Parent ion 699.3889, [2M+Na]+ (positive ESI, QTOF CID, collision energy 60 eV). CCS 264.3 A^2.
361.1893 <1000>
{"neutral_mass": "338.1994", "formula": "C21H26N2O2", "precursor_ion": "C42H52N4NaO4+"}
